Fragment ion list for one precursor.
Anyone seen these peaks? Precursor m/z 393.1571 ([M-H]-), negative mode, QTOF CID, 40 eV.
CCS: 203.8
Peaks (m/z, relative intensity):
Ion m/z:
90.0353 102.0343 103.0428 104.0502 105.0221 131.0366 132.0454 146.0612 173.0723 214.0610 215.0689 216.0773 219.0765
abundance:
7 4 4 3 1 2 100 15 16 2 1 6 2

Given [M-H]-, one obtains M = 393.1571 + 1.0073 = 394.1644 Da.
117 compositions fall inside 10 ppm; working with C21H22N4O4 (+0.7 ppm; RDBE 13).
So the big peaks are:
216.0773 C11H10N3O2-, loss of C10H11NO2
173.0723 C10H9N2O-, loss of C11H12N2O3
146.0612 C9H8NO-, loss of C12H13N3O3
132.0454 C8H6NO-, loss of C13H15N3O3
103.0428 C7H5N-, loss of C14H16N3O4
102.0343 C7H4N-, loss of C14H17N3O4
90.0353 C6H4N-, loss of C15H17N3O4
Bond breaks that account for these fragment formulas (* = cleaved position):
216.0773 *NC(=O)c1cc(C2CC2)nc2onc(C)c12
173.0723 *c1cc(C2CC2)nc2onc(C)c12
The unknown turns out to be 6-cyclopropyl-N-[1-(furan-2-carbonyl)piperidin-4-yl]-3-methyl-[1,2]oxazolo[5,4-b]pyridine-4-carboxamide; its formula is C21H22N4O4 and its SMILES is Cc1noc2nc(C3CC3)cc(C(=O)NC3CCN(C(=O)c4ccco4)CC3)c12.
